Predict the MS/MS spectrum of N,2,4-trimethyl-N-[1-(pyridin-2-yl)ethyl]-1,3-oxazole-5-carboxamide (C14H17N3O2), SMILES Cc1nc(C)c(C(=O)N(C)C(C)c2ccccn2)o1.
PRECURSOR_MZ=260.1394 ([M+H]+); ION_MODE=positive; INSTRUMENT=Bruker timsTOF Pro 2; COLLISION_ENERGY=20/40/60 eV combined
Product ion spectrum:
DOMINANT, >30%: [106.0660 [C7H8N+]]
INTERMEDIATE, 5-30%: [78.0348 [C5H4N+]; 96.0452 [C5H6NO+]; 124.0400 [C6H6NO2+]; 155.0822 [C7H11N2O2+]; 260.1399 [C14H18N3O2+]]
MINOR, <5%: [163.0872 [C9H11N2O+]]
Ion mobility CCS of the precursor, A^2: 160.3
